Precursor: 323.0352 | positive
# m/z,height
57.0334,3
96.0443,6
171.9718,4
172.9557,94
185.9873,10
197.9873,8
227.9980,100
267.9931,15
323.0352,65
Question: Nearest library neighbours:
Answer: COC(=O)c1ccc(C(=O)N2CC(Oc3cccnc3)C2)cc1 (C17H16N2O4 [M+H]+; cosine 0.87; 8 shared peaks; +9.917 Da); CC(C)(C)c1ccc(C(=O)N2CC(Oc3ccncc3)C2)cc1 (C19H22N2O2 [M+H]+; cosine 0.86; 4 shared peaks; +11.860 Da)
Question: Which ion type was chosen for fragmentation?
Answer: [M+H]+
Question: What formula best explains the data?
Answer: C15H12Cl2N2O2
Question: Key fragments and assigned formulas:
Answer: 227.9980 C10H8Cl2NO+, 197.9873 C9H6Cl2N+, 185.9873 C8H6Cl2N+, 172.9557 C7H3Cl2O+, 171.9718 C7H4Cl2N+, 96.0443 C5H6NO+, 57.0334 C3H5O+
Question: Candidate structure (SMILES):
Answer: O=C(c1ccc(Cl)cc1Cl)N1CC(Oc2ccncc2)C1
Question: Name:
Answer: 4-{[1-(2,4-dichlorobenzoyl)azetidin-3-yl]oxy}pyridine
Question: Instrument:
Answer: Orbitrap ID-X
Question: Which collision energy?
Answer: NCE 20
